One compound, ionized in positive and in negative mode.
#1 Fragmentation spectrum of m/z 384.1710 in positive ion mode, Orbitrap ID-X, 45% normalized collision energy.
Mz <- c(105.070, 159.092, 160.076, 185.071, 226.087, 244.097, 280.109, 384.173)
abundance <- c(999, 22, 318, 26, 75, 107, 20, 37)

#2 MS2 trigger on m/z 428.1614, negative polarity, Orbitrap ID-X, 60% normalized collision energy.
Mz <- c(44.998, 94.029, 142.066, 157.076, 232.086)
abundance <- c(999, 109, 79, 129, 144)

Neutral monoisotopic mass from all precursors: 383.1637 from 384.1710 as [M+H]+; 383.1632 from 428.1614 as [M+HCOO]-.
Proposed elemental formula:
C24H21N3O2
Annotate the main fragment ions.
from the [M+H]+ precursor, 226.087 C14H12NO2+; 105.070 C8H9+
Top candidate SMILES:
Cc1cc(NC(=O)c2cccn(Cc3ccccc3C)c2=O)c2ccccc2n1
